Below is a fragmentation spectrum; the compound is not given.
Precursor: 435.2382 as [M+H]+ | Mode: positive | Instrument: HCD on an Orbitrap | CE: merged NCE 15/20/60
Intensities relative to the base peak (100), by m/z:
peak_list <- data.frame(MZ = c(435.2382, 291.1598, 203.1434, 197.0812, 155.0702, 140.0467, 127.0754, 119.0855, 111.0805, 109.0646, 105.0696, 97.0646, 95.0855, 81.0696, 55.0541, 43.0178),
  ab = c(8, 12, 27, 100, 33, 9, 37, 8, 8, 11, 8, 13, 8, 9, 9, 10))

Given [M+H]+, one obtains M = 435.2382 - 1.0073 = 434.2309 Da.
Mass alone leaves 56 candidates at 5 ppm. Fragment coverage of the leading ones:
C17H34N6O5S -0.5 ppm, 100%
C24H34O7 +1.1 ppm, 100%
C22H36F2O4S +1.6 ppm, 96%
C18H35N4O6P +3.5 ppm, 96%
Candidate C24H34O7 preferred (+1.1 ppm, RDBE 8); candidates such as C17H34N6O5S achieve the same coverage only with more heteroatom kinds.
Identify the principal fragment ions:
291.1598 C17H23O4+, loss of C7H12O3
203.1434 C14H19O+, loss of C10H16O6
197.0812 C10H13O4+, loss of C14H22O3
155.0702 C8H11O3+, loss of C16H24O4
127.0754 C7H11O2+, loss of C17H24O5
109.0646 C7H9O+, loss of C17H26O6
97.0646 C6H9O+, loss of C18H26O6
Fragment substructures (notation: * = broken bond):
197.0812 *C(C)(O)c1oc(=O)c(C)c(OC)c1C
155.0702 *c1oc(=O)c(C)c(OC)c1C
127.0754 *C1(C)OC(C)C2(C)OC12
109.0646 *C=C(C)C=C(C)C(*)O
Identified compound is Verrucosidinol; C24H34O7; COc1c(C)c(C(C)(O)C(O)C(C)=CC(C)=CC2(C)OC(C)C3(C)OC23)oc(=O)c1C
The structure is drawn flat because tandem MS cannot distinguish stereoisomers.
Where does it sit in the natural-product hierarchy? Polyketides > Linear polyketides
